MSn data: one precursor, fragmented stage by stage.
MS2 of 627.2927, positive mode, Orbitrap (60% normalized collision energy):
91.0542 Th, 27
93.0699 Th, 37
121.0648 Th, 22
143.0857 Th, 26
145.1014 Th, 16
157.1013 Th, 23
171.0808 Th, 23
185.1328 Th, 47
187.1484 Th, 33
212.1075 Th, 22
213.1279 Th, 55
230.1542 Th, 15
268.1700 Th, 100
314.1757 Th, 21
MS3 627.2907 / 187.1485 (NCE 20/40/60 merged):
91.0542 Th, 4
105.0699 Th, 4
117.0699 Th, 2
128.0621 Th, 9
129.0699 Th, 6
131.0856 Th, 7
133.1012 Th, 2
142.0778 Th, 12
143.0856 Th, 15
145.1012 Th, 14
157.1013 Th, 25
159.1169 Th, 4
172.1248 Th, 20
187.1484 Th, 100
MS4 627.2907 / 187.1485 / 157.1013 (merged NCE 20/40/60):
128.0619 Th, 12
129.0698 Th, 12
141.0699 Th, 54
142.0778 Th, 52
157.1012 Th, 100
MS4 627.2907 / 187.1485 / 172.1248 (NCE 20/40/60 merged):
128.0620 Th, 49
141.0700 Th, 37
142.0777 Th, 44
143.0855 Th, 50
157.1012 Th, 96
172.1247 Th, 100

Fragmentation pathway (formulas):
C33H43N2O10+, minus C19H24N2O10 gives C14H19+, minus C2H6 gives C12H13+
C33H43N2O10+, minus C19H24N2O10 gives C14H19+, minus CH3 gives C13H16+
Question: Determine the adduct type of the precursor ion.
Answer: [M+H-H2O]+
Question: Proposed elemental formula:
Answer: C33H44N2O11
Question: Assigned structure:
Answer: C(CC(=O)O)C(NC1C2=C(C(=O)N(C(CCC(=O)O)C(=O)O)C2)C2(C)CCCC(C)(C)C2C1OC(=O)C=CC=CC=CC)C(=O)O
